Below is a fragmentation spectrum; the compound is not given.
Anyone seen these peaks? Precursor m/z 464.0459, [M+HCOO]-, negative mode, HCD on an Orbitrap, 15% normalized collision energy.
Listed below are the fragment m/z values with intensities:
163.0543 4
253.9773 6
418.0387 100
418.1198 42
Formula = C16H19Cl2N3O4S
Smiles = CS(=O)(=O)N1CCN(C(=O)CNC(=O)C=Cc2ccc(Cl)c(Cl)c2)CC1
